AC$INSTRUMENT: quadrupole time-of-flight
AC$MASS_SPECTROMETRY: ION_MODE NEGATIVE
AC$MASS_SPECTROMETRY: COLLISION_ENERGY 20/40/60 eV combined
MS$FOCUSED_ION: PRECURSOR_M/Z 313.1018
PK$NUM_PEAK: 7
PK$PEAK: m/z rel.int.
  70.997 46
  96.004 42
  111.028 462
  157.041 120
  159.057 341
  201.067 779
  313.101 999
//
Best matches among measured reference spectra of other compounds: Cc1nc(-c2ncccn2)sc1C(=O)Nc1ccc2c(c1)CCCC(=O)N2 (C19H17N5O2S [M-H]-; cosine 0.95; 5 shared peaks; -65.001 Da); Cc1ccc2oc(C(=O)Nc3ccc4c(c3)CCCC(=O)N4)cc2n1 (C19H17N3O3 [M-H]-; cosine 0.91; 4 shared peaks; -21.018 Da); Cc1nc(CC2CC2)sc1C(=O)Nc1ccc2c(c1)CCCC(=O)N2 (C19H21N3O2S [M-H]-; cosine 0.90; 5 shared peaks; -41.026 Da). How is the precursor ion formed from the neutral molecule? [M-H]-. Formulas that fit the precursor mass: C17H18N2O2S (+0.6 ppm), C14H16F2N2O4 (+4.0 ppm), C11H23ClN2O4S (+7.5 ppm); 53 CHNOPSFCl formulas within 10 ppm. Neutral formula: C17H18N2O2S. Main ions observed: 201.067 C11H9N2O2-; 159.057 C9H7N2O-; 111.028 C6H7S-. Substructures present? amide, lactam, benzene ring, thiophene. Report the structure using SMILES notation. Cc1cc(C(=O)Nc2ccc3c(c2)CCCC(=O)N3)sc1C.
